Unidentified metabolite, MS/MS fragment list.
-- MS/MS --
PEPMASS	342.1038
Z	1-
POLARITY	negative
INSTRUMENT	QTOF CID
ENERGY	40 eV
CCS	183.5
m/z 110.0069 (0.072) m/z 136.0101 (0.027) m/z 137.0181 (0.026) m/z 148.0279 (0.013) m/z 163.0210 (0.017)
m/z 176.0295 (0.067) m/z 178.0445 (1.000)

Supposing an [M-H]- ion, M works out to 342.1038 + 1.0073 = 343.1111 Da.
formula_candidates=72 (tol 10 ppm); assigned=C16H17N5O2S; error=+2.3 ppm; rdbe=11
How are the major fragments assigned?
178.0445 C8H8N3S-, loss of C8H8N2O2
176.0295 C8H6N3S-, loss of C8H10N2O2
Fragmentation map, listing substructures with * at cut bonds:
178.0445 *c1sc2nc(C)nc(N)c2c1C
176.0295 *c1sc2nc(C)nc(N)c2c1C
Verdict: COc1ccnc(CNC(=O)c2sc3nc(C)nc(N)c3c2C)c1 (formula C16H17N5O2S).
